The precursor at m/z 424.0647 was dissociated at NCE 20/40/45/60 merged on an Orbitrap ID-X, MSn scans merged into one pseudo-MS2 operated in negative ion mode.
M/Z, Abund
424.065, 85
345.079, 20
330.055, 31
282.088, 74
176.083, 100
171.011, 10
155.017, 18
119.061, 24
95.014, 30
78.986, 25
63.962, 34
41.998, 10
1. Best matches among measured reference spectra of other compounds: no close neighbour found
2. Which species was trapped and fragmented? [M-H]-
3. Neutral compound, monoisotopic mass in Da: 425.0715
4. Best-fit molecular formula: C17H19N3O6S2
5. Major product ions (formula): 345.079 C16H15N3O4S-; 330.055 C15H12N3O4S-; 176.083 C9H10N3O-; 171.011 C7H7O3S-; 155.017 C7H7O2S-; 119.061 C7H7N2-; 78.986 CH3O2S-; 63.962 O2S-
6. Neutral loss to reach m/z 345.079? CH3O2S
7. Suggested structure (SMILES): c12cc(NS(=O)(=O)c3cc(S(C)(=O)=O)ccc3OC)ccc1NC(=O)N(C)C2
